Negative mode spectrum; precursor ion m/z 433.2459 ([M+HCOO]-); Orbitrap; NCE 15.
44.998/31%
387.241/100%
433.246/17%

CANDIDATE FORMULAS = C21H32N4O3 (+0.7 ppm), C16H35F3N4OS (-1.7 ppm), C19H37N2O4P (-3.6 ppm), C20H36O7 (+4.1 ppm); 19 CHNOPSFCl formulas within 5 ppm
FORMULA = C21H32N4O3
SMILES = CC(=O)Nc1cccc(CNC(=O)NCC2(N3CCOCC3)CCCCC2)c1
NAME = N-(3-{[({[1-(morpholin-4-yl)cyclohexyl]methyl}carbamoyl)amino]methyl}phenyl)acetamide
